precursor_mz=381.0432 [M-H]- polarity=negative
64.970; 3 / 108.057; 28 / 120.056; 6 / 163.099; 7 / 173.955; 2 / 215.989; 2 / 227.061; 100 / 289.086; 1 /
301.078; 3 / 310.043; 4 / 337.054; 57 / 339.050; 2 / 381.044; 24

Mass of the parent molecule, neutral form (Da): 382.0503. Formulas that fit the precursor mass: C12H18N2O8S2 (0.0 ppm), C15H15ClN4O4S (+0.6 ppm), C12H12FN8O2PS (-5.4 ppm), C11H10F4N6O3S (+8.8 ppm); 204 CHNOPSFCl formulas within 10 ppm. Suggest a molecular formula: C15H15ClN4O4S. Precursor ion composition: C15H14ClN4O4S-. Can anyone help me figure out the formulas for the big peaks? 337.054 C14H14ClN4O2S-; 227.061 C8H11N4O2S-; 108.057 C5H6N3-. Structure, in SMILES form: S(=O)(=O)(c1cc(Cl)cc(C(=O)O)c1)N1CCN(c2cnccn2)CC1. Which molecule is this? 3-chloro-5-{[4-(pyrazin-2-yl)piperazin-1-yl]sulfonyl}benzoic acid. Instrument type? Bruker timsTOF Pro 2. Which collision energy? 20/40/60 eV combined. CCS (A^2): 189.9.
